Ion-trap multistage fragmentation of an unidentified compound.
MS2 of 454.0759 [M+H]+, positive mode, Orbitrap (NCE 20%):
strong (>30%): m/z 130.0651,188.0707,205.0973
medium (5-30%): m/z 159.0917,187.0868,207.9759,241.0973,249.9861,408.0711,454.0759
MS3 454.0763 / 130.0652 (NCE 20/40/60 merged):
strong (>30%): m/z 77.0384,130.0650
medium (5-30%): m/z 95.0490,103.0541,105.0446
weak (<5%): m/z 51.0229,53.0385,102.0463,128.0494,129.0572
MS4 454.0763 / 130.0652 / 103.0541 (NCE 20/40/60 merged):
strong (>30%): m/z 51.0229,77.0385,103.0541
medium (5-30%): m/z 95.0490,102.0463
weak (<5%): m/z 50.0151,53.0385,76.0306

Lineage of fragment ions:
C22H21BrN3O3+, minus C13H13BrN2O3 gives C9H8N+, minus CHN gives C8H7+
Which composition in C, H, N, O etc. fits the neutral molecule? C22H20BrN3O3
Annotated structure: O=C(CCn1ccc2ccc(Br)cc21)NC(Cc1c[nH]c2ccccc12)C(=O)O
